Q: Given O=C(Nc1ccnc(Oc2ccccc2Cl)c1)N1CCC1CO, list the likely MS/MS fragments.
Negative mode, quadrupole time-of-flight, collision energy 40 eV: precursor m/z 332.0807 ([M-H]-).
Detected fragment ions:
strong (>30%): 126.995 [C6H4ClO-] 152.027 177.023 178.005 219.033 [C11H8ClN2O-]
medium (5-30%): 86.061 [C4H8NO-] 92.015 [C5H2NO-] 126.011 132.043 245.011 [C12H6ClN2O2-]
weak (<5%): 82.029 [C4H4NO-] 175.010 176.029 [C10H7ClN-] 183.055 202.008 [C11H5ClNO-] 210.044 330.071
CCS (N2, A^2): 183.3
